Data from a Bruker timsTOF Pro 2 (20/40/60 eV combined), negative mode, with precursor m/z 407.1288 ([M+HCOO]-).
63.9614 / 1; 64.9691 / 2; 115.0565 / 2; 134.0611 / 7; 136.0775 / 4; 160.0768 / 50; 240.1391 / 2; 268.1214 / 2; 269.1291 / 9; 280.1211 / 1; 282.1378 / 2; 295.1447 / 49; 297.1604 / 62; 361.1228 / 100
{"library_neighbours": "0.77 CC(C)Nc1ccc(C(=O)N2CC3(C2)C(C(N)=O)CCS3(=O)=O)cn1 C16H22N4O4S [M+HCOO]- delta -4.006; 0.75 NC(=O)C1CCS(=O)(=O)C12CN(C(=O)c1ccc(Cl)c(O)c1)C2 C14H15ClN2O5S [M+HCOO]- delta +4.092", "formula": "C18H22N2O4S", "name": "2-(2,3-dihydro-1H-indene-2-carbonyl)-N-methyl-5,5-dioxo-5lambda6-thia-2-azaspiro[3.4]octane-8-carboxamide", "smiles": "N(C)C(=O)C1CCS(=O)(=O)C12CN(C(=O)C1Cc3ccccc3C1)C2"}
